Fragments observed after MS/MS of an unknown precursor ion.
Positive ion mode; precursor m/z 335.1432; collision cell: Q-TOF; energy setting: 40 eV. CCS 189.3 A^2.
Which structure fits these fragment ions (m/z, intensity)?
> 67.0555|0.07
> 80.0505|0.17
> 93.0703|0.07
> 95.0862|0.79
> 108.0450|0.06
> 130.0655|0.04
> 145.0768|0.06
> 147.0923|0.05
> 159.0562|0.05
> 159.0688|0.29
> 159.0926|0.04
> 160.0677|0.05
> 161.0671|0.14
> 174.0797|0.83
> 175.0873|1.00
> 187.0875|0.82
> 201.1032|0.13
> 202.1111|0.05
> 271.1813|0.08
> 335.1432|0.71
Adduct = [M+H]+
Formula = C17H22N2O3S
Groups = aniline nitrogen; benzene ring
Smiles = CC(Nc1ccc2nc(C3CC3)oc2c1)C1CCS(=O)(=O)CC1
